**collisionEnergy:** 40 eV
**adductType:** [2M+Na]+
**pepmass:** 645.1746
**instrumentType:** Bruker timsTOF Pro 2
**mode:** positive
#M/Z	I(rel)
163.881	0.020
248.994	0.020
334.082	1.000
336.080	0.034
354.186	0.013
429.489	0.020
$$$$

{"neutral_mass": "311.0924", "formula": "C15H18ClNO4", "smiles": "CCOC(=O)C1CCCN1C(=O)Cc1ccc(O)cc1Cl", "name": "ethyl (2R)-1-[2-(2-chloro-4-hydroxyphenyl)acetyl]pyrrolidine-2-carboxylate"}
